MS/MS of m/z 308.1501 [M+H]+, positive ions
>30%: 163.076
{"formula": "C16H21NO5", "fragments": "163.076 C10H11O2+", "groups": "carboxylic acid; amide; methoxy; benzene ring; morpholine", "smiles": "COc1c(C)cc(C(=O)N2CCOCC2CC(=O)O)cc1C", "instrument": "Bruker timsTOF Pro 2", "collision_energy": "20 eV", "ccs": "237.1"}
